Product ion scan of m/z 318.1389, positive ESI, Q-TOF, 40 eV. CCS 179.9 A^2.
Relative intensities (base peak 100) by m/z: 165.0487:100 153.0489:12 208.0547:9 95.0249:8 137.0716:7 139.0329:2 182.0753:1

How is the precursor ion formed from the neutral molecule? [M+H]+. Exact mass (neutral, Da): 317.1310. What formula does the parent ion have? C15H20N5OS+. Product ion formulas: 208.0547 C9H10N3OS+; 165.0487 C8H9N2S+; 153.0489 C7H9N2S+; 137.0716 C7H9N2O+; 95.0249 C4H3N2O+. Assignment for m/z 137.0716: C7H9N2O+. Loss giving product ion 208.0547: C6H10N2. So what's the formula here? C15H19N5OS. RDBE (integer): 9. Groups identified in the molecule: amide; imidazole; pyrazole; thiazole. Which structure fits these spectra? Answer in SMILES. Cc1cn2c(CNC(=O)c3ccn(C(C)C)n3)c(C)nc2s1.
